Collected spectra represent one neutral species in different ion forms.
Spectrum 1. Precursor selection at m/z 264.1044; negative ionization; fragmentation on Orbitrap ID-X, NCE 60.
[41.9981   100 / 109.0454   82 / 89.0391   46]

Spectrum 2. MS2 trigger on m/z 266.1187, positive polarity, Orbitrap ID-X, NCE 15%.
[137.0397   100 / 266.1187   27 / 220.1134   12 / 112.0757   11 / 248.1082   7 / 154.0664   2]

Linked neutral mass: 265.1117 from 264.1044 as [M-H]-, 265.1114 from 266.1187 as [M+H]+
formula: C14H16FNO3
fragments: from the [M-H]- precursor, 109.0454 C7H6F-, 89.0391 C7H5-, 41.9981 CNO-
smiles: C1C(NC(=O)c2cc(F)ccc2C)CCC1C(=O)O
